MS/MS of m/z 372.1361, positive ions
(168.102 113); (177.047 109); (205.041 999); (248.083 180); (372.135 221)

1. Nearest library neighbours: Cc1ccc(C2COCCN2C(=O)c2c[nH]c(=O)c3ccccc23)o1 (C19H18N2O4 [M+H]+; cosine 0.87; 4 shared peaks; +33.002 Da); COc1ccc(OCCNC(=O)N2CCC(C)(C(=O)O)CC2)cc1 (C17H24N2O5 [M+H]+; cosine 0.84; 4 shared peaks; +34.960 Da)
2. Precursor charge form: [M+H]+
3. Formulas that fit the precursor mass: C14H22ClN7OS (-1.8 ppm), C19H18FN3O4 (+1.9 ppm), C18H23ClFNO4 (-3.1 ppm), C8H19F5N7O2P (+8.1 ppm), C11H19F2N5O7 (+9.6 ppm); 94 CHNOPSFCl formulas within 10 ppm
4. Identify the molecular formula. C19H18FN3O4
5. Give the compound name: 2-(7-fluoro-4-oxo-3,4-dihydroquinazolin-3-yl)-N-[2-(2-methoxyphenoxy)ethyl]acetamide
6. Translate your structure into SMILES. COc1ccccc1OCCNC(=O)Cn1cnc2cc(F)ccc2c1=O
7. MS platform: Bruker timsTOF Pro 2
8. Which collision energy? 20 eV
9. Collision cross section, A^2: 181.3
